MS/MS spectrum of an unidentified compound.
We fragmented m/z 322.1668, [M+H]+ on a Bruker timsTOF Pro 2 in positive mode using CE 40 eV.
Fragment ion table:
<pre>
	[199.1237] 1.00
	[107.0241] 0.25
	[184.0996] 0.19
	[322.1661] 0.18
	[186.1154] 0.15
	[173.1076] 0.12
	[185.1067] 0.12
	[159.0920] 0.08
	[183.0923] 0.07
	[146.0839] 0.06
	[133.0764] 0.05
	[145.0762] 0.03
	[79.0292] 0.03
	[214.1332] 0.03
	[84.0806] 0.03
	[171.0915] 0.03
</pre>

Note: [M+H]+ assumed; M = 322.1668 - 1.0073 = 321.1595 Da.
The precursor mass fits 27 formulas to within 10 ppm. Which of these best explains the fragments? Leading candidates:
C18H19N5O +1.8 ppm, 100%
C15H20FN5O2 -1.8 ppm, 100%
C16H24N3O2P -3.4 ppm, 100%
Candidate C18H19N5O preferred (+1.8 ppm, RDBE 12); candidates such as C15H20FN5O2 achieve the same coverage only with more heteroatom kinds.
Top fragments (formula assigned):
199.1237 C13H15N2+, loss of C5H5N3O
186.1154 C12H14N2+, loss of C6H6N3O
184.0996 C12H12N2+, loss of C6H8N3O
173.1076 C11H13N2+, loss of C7H7N3O
107.0241 C5H3N2O+, loss of C13H17N3
Putative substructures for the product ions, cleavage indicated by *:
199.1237 *CCCC(C*)c1nc2cc(C)ccc2[nH]1
107.0241 *C(=O)c1cncnc1
Hence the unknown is c1ncc(C(=O)N2CCCC(c3nc4cc(C)ccc4[nH]3)C2)cn1, corresponding to C18H19N5O.
